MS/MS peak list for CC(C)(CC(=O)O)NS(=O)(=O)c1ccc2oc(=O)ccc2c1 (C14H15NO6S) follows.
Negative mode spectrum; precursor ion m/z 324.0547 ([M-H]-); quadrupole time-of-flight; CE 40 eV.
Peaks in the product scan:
>30%	224.0030
5-30%	117.0342,133.0291,160.0403
<5%	77.9647,105.0340,161.0243
